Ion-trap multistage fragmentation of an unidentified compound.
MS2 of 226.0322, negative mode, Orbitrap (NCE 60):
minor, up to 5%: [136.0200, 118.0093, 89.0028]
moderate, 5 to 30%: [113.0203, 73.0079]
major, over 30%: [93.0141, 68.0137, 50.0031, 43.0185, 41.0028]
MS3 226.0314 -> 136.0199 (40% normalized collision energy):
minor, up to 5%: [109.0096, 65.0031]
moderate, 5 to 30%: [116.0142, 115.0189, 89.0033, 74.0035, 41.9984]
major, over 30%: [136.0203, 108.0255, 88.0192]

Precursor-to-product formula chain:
C10H6F2NO3- -(C3H3FO2)-> C7H3FNO-
1. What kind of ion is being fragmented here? [M-H]-
2. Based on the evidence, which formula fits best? C10H7F2NO3
3. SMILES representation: O=C(O)C1CC(c2cc(F)ccc2F)=NO1
